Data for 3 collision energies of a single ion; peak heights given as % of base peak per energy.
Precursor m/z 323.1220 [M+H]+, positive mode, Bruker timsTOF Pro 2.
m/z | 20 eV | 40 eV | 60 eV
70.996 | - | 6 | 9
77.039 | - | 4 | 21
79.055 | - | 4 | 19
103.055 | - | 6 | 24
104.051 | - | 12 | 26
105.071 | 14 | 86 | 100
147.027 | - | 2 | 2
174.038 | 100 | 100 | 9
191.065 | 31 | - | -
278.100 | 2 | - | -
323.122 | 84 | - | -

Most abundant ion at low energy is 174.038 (C10H8NS+); at high energy it is 105.071 (C8H9+).
1. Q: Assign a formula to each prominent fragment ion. 191.065 C10H11N2S+, 174.038 C10H8NS+, 105.071 C8H9+, 104.051 C7H6N+, 103.055 C8H7+, 79.055 C6H7+, 77.039 C6H5+
2. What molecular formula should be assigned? C19H18N2OS
3. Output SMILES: CC(C(=O)NCc1csc(-c2ccccc2)n1)c1ccccc1
